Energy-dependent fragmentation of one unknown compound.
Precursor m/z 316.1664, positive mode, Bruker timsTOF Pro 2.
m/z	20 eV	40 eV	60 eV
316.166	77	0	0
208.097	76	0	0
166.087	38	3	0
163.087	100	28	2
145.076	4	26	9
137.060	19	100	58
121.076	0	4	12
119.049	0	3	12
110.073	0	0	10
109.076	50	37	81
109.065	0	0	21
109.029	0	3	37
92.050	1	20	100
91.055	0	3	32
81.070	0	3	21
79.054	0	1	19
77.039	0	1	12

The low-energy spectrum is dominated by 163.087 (C9H11N2O+), the high-energy spectrum by 92.050 (C6H6N+).
Adduct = [M+H]+
Fragments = 208.097 C11H14NO3+, 166.087 C9H12NO2+, 163.087 C9H11N2O+, 145.076 C9H9N2+, 137.060 C8H9O2+, 121.076 C7H9N2+, 119.049 C8H7O+, 109.076 C6H9N2+
Formula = C17H21N3O3
Smiles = Cc1cccc(NC(=O)CCNC(=O)c2occc2C(C)C)n1
